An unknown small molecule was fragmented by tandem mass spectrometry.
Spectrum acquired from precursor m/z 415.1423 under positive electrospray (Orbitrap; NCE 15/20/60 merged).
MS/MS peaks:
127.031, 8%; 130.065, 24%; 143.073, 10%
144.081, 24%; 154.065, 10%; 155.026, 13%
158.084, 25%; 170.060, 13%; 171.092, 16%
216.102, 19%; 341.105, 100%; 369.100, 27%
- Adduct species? [M+H]+
- What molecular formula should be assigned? C22H23ClN2O4
- Best-matching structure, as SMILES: CCOC(=O)C(Cc1c[nH]c2ccccc12)NC(=O)COc1ccc(Cl)c(C)c1
